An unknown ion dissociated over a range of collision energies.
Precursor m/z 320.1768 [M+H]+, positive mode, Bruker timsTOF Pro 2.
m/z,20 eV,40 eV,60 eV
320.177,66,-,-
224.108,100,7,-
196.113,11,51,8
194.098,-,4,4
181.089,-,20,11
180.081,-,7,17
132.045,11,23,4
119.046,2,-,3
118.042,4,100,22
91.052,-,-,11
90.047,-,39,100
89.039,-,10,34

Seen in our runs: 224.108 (C15H14NO+) tops the low-energy scan, 90.047 (C7H6+) tops the high-energy scan.
Base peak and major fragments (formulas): 224.108 C15H14NO+, 196.113 C14H14N+, 181.089 C13H11N+, 180.081 C13H10N+, 132.045 C8H6NO+, 90.047 C7H6+, 89.039 C7H5+. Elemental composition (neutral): C20H21N3O. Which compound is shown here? 4-[(3,5-dimethyl-1H-pyrazol-1-yl)methyl]-N-(3-methylphenyl)benzamide. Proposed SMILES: Cc1cccc(NC(=O)c2ccc(Cn3nc(C)cc3C)cc2)c1.
